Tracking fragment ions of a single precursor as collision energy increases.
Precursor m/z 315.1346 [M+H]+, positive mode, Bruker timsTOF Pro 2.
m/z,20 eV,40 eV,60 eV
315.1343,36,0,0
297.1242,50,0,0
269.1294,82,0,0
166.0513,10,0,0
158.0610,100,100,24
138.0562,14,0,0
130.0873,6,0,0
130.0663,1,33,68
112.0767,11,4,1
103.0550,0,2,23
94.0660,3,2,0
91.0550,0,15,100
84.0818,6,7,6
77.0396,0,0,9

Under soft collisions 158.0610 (C10H8NO+) leads; under hard collisions 91.0550 (C7H7+) leads.
Formula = C17H18N2O4
Smiles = c1cc(-c2cc(C(=O)N3CCCC(C(=O)O)C3)on2)ccc1C
